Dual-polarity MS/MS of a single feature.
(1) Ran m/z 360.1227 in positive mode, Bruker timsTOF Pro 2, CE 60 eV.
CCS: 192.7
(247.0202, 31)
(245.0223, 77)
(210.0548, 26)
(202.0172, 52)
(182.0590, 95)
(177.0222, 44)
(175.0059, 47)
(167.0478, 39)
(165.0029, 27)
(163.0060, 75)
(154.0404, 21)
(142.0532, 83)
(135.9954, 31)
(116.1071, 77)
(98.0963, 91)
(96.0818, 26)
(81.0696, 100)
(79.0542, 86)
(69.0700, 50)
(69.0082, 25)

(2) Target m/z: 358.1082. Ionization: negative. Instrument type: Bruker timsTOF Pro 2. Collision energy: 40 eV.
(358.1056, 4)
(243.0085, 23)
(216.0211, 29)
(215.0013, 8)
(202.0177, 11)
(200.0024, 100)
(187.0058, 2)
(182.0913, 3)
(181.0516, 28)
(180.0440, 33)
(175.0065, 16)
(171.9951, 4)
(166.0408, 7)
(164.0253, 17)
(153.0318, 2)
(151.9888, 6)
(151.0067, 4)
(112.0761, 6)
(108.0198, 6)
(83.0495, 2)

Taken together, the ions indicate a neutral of 359.1154 from 360.1227 as [M+H]+; 359.1155 from 358.1082 as [M-H]-.
Question: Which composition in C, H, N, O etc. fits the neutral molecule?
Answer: C17H18ClN5O2
Question: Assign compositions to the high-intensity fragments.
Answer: from the [M+H]+ precursor, 142.0532 C9H6N2+, 116.1071 C6H14NO+, 98.0963 C6H12N+, 81.0696 C6H9+, 79.0542 C6H7+
Question: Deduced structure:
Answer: c1cc(C#N)cc(Cl)c1-n1ccc(NC(=O)N2CC(C)C(CO)C2)n1
